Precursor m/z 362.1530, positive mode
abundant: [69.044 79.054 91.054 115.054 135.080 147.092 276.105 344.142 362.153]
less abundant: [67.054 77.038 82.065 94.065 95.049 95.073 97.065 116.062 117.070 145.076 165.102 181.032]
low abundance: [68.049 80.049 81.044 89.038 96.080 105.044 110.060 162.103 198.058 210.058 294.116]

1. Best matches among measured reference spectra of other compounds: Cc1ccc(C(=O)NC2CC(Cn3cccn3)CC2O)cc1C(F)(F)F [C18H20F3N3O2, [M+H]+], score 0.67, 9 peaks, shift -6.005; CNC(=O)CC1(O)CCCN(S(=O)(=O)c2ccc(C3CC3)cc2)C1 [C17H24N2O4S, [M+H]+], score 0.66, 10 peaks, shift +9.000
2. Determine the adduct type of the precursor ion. [M+H]+
3. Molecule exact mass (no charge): 361.1460
4. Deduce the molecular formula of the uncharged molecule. C18H23N3O3S
5. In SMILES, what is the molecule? O=S(=O)(NC1CC(Cn2cccn2)CC1O)c1cccc(C2CC2)c1
6. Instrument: Orbitrap ID-X
7. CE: stepped or merged NCE 20/30/60
